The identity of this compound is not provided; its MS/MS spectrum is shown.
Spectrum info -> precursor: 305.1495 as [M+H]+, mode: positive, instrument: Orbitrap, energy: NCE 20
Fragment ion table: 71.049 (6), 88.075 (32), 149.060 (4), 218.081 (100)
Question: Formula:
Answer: C16H20N2O4
Question: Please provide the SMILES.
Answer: O=C(Nc1ccccc1C(=O)N1CCOCC1)C1CCCO1
